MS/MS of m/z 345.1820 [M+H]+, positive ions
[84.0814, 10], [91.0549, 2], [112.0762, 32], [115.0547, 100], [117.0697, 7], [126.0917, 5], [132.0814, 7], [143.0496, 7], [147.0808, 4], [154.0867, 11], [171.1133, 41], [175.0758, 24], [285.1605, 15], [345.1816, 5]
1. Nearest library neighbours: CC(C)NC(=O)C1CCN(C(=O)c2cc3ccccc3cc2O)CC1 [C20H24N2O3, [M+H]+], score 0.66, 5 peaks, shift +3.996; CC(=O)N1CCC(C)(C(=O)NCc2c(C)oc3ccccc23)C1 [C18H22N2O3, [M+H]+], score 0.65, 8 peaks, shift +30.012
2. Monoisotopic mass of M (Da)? 344.1736
3. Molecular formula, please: C19H24N2O4
4. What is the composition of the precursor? C19H25N2O4+
5. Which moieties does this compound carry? ester, amide, methoxy, benzene ring, piperidine
6. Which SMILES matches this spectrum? C1CC(NC(=O)C2CCN(C(C)=O)CC2)(C(=O)OC)c2ccccc21
7. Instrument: Bruker timsTOF Pro 2
8. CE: stepped 20/40/60 eV
9. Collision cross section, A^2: 178.2
